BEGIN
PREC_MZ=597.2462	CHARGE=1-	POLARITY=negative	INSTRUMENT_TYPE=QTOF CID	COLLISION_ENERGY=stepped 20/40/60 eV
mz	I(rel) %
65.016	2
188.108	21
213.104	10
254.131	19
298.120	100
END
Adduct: [2M-H]-
Formula: C16H17N3O3
Smiles: CC1(c2ccccc2)CC(C(=O)Nc2cc(C(=O)O)[nH]n2)C1
Name: 3-(3-methyl-3-phenylcyclobutaneamido)-1H-pyrazole-5-carboxylic acid
